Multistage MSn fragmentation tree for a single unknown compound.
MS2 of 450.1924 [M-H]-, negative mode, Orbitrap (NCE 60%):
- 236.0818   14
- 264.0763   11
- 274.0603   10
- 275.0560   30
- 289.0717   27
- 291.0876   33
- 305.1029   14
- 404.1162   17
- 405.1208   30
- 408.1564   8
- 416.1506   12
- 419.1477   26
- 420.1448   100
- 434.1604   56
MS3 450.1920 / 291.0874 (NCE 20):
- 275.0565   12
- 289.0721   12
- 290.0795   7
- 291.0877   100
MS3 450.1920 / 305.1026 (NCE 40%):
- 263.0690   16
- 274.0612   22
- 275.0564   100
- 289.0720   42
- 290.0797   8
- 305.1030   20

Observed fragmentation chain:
C27H24N5O2-, minus C11H13N gives C16H11N4O2-
C27H24N5O2-, minus C10H11N gives C17H13N4O2-
Question: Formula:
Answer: C27H25N5O2
Question: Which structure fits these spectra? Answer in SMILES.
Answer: COc1ccc2c(Nc3cc(NC(=O)c4cccc(C(C)(C)C#N)c4)ccc3C)ncnc2c1
